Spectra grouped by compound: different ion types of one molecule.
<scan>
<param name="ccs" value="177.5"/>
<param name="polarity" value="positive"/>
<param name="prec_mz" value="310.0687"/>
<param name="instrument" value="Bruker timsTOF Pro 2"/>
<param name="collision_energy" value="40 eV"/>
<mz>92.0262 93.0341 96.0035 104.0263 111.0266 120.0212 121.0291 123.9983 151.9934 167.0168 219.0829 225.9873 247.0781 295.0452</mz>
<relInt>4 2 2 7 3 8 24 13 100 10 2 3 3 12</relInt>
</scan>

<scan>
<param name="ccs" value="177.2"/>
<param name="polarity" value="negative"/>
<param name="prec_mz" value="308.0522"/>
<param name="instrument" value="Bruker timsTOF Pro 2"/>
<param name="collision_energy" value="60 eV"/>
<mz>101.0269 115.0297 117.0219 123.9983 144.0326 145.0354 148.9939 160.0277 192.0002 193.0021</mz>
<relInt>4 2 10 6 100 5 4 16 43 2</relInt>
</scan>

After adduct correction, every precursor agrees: 309.0614 from 310.0687 as [M+H]+; 309.0595 from 308.0522 as [M-H]-.
{"formula": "C13H15N3O2S2", "fragments": "from the [M+H]+ precursor, 295.0452 C12H13N3O2S2+; 167.0168 C8H7O2S+", "smiles": "n1c(C(C)C)nsc1NC(=O)c1ccc(S(C)=O)cc1", "name": "4-methanesulfinyl-N-[3-(propan-2-yl)-1,2,4-thiadiazol-5-yl]benzamide"}
